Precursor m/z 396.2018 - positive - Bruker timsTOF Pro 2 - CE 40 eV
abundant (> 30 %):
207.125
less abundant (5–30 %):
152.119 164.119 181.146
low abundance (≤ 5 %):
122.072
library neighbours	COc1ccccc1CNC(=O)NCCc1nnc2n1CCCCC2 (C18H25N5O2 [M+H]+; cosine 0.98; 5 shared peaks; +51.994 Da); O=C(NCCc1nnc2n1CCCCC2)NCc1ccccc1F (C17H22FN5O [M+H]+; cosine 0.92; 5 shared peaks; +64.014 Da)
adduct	[M+H]+
candidate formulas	C16H26ClN9O (-0.9 ppm), C19H24F3N5O (+3.1 ppm), C15H30ClF4N3O2 (-4.4 ppm), C20H30ClN3O3 (-7.7 ppm); 65 CHNOPSFCl formulas within 10 ppm
formula	C19H24F3N5O
fragments	207.125 C10H15N4O+, 152.119 C8H14N3+
groups	urea, benzene ring, trifluoromethyl
smiles	C1CCCCn2c1nnc2CCNC(=O)NC(C)c1ccc(C(F)(F)F)cc1
name	3-(2-{5H,6H,7H,8H,9H-[1,2,4]triazolo[4,3-a]azepin-3-yl}ethyl)-1-[(1R)-1-[4-(trifluoromethyl)phenyl]ethyl]urea
